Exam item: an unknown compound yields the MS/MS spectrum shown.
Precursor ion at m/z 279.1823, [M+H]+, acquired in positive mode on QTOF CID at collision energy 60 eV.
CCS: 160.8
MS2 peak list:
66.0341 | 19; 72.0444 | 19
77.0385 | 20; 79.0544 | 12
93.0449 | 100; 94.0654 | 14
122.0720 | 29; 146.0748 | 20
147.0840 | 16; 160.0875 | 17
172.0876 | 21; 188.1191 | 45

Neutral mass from [M+H]+: 279.1823 - 1.0073 = 278.1750 Da.
8 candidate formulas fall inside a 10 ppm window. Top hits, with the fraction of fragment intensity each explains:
C11H23FN4O3 -1.4 ppm, 34%
C14H22N4O2 +2.7 ppm, 83%
C12H27N2O3P -3.3 ppm, 40%
Going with C14H22N4O2 here - most fragments fit it, +2.7 ppm off, RDBE 6.
Fragment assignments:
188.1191 C11H14N3+, loss of C3H9NO2
172.0876 C10H10N3+, loss of C4H13NO2
160.0875 C9H10N3+, loss of C5H13NO2
122.0720 C6H8N3+, loss of C8H15NO2
94.0654 C6H8N+, loss of C8H15N3O2
93.0449 C5H5N2+, loss of C9H18N2O2
77.0385 C6H5+, loss of C8H18N4O2
72.0444 C3H6NO+, loss of C11H17N3O
66.0341 C4H4N+, loss of C10H19N3O2
Result: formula C14H22N4O2, SMILES C1(O)(CC(=O)N(C)C)CCCN(c2nccnc2C)C1
